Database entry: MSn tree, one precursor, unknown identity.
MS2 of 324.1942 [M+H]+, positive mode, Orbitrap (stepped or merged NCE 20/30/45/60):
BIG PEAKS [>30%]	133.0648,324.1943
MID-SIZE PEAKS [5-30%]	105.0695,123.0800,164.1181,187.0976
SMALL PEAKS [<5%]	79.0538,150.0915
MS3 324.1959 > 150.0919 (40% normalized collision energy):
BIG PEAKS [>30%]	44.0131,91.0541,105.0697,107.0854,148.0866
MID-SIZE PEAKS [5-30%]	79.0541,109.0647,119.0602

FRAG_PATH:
C21H26NO2+ -(C12H14O)-> C9H12NO+
Which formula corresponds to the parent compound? C21H25NO2. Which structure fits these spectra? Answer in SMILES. C1COCCC1(CNC(=O)c1cc(C)cc(C)c1)c1ccccc1. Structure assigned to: 3,5-dimethyl-N-[(4-phenyloxan-4-yl)methyl]benzamide.
